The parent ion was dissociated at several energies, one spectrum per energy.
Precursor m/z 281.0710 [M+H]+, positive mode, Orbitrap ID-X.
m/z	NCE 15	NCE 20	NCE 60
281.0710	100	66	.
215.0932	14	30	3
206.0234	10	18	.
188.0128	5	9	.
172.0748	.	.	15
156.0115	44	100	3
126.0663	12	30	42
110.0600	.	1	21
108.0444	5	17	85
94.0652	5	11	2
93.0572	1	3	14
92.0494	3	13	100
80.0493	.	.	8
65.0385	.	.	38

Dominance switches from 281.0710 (C11H13N4O3S+) to 92.0494 (C6H6N+) across the collision energy range.
Formula	C11H12N4O3S
Class	Benzene and substituted derivatives / Benzenesulfonamides
Smiles	COc1cnc(NS(=O)(=O)c2ccc(N)cc2)nc1
Name	sulfameter
